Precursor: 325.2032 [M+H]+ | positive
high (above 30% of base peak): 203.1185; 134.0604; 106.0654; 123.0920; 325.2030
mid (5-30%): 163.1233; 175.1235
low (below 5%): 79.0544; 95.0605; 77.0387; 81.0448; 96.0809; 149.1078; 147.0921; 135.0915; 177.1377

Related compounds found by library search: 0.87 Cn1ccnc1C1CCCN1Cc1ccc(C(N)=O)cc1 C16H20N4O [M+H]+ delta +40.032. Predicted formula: C19H24N4O. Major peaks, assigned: 203.1185 C12H15N2O+; 134.0604 C8H8NO+; 106.0654 C7H8N+. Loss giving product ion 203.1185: C7H10N2. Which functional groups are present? amide; tertiary amine; benzene ring; pyrrolidine; imidazole. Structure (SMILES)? c12[nH]c(C3CCCN3Cc3ccc(C(N)=O)cc3)nc1CCCC2. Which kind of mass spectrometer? Bruker timsTOF Pro 2. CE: 20/40/60 eV combined. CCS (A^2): 173.7.
